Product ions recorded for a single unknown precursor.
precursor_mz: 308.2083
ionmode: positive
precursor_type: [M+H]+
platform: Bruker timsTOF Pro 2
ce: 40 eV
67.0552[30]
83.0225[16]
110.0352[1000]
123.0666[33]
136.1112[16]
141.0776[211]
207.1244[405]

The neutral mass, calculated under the [M+H]+ assumption, is 308.2083 - 1.0073 = 307.2010 Da.
Within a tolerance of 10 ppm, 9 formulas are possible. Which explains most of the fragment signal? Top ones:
C15H25N5O2 +0.6 ppm, 100%
C10H26ClN9 +3.4 ppm, 84%
C13H30N3O3P -4.7 ppm, 40%
C13H24F3N5 +8.6 ppm, 98%
Fragment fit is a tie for C15H25N5O2 and C13H24F3N5. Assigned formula C15H25N5O2 (+0.6 ppm, RDBE 6).
Product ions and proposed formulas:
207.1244 C10H15N4O+, loss of C5H11NO
141.0776 C5H9N4O+, loss of C10H17NO
123.0666 C5H7N4+, loss of C10H19NO2
110.0352 C4H4N3O+, loss of C11H22N2O
67.0552 C5H7+, loss of C10H19N5O2
The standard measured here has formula C15H25N5O2 and structure COC1CCN(C2CCCC2N(C)C(=O)c2cnn(C)n2)C1.
